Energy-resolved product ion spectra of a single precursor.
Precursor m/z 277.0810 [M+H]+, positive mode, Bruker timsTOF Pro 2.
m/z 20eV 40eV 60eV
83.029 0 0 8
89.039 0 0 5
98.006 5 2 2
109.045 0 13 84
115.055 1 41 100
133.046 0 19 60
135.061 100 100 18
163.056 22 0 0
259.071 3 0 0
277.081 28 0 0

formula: C14H13FN2OS
name: 1-(4-fluorophenyl)-N-[(1,3-thiazol-2-yl)methyl]cyclopropane-1-carboxamide
smiles: O=C(NCc1nccs1)C1(c2ccc(F)cc2)CC1
